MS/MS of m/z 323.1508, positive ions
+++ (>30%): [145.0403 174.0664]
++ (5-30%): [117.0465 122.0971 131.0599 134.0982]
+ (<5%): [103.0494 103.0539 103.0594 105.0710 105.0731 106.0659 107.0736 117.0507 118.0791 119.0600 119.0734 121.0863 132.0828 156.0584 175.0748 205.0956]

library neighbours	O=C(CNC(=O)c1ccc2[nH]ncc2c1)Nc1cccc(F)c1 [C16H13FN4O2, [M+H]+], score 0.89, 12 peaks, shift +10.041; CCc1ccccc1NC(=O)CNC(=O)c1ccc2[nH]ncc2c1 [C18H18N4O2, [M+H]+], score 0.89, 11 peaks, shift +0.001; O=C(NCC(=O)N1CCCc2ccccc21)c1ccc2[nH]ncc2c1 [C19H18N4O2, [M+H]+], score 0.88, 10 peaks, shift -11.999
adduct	[M+H]+
formula	C18H18N4O2
fragments	174.0664 C9H8N3O+, 145.0403 C8H5N2O+, 134.0982 C9H12N+, 131.0599 C8H7N2+, 122.0971 C8H12N+, 117.0465 C7H5N2+, 103.0539 C8H7+
groups	amide, benzene ring, pyrazole
smiles	Cc1cccc(C)c1NC(=O)CNC(=O)c1ccc2[nH]ncc2c1
instrument	Bruker timsTOF Pro 2
collision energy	40 eV
ccs	196.3
